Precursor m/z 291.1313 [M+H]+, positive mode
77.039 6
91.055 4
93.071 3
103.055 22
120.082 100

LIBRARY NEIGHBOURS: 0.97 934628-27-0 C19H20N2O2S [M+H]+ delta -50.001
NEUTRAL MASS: 290.1231
CANDIDATE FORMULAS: C16H16F2N2O (+3.3 ppm), C9H19N6O3P (-5.5 ppm), C8H20F2N4O3S (+5.5 ppm), C9H13F3N8 (+8.6 ppm); 27 CHNOPSFCl formulas within 10 ppm
FORMULA: C16H16F2N2O
GROUPS: amide, primary amine, benzene ring, aryl fluoride
SMILES: CN(C(=O)C(N)Cc1ccccc1)c1ccc(F)c(F)c1
INSTRUMENT: Bruker timsTOF Pro 2
COLLISION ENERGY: stepped 20/40/60 eV
CCS: 167.8
